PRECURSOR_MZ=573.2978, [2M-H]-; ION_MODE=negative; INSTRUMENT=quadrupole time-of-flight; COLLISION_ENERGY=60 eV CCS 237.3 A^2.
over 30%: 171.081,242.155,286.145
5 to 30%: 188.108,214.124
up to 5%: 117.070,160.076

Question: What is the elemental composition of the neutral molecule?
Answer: C17H21NO3
Question: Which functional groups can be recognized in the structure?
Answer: carboxylic acid, amide, benzene ring, pyrrolidine
Question: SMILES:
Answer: O=C(O)C1CCN(C(=O)C2(Cc3ccccc3)CCC2)C1
